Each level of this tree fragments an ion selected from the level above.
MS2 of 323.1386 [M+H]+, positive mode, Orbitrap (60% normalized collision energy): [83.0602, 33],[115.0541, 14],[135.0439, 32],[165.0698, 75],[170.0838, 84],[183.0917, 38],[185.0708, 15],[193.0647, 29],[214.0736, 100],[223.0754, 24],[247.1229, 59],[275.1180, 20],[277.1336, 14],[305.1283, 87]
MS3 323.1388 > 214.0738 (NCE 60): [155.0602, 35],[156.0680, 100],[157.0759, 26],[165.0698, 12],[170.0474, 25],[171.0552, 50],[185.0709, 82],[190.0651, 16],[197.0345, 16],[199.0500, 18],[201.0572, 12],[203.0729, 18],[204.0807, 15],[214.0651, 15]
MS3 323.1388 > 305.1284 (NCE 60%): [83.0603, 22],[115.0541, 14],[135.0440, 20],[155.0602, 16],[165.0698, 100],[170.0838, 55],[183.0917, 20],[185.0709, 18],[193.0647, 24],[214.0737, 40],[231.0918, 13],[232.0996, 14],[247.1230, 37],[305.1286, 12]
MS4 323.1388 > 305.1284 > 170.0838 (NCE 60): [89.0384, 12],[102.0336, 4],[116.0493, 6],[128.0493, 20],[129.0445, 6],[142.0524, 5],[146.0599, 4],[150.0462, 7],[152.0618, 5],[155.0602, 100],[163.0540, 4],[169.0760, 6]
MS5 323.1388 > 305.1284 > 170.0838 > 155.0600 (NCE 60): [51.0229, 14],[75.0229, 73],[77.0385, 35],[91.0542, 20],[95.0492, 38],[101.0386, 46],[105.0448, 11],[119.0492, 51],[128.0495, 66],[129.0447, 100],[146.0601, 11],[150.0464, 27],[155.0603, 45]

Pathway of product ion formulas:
C19H19N2O3+ -(C7H9O)-> C12H10N2O2+
C19H19N2O3+ -(H2O)-> C19H17N2O2+ -(C8H7O2)-> C11H10N2+ -(CH3)-> C10H7N2+
{"formula": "C19H18N2O3", "smiles": "C(c1nccn1C)C(O)(c1ccccc1)c1ccc2c(c1)OCO2"}
